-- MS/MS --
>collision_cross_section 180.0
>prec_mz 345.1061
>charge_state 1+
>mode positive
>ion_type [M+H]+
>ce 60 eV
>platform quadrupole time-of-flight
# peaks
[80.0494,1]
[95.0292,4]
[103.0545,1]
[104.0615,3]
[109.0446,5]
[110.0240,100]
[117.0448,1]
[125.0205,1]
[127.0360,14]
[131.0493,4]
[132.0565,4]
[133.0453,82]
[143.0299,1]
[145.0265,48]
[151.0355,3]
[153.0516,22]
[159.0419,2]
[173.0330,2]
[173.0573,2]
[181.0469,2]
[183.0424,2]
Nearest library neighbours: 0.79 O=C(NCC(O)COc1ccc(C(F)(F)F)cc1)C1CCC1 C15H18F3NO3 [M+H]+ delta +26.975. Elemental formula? C15H15F3N2O4. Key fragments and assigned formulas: 145.0265 C7H4F3+; 132.0565 C9H8O+; 131.0493 C9H7O+; 110.0240 C5H4NO2+; 109.0446 C7H6F+; 104.0615 C8H8+. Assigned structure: Cc1cc(C(=O)NCC(O)COc2ccc(C(F)(F)F)cc2)no1.
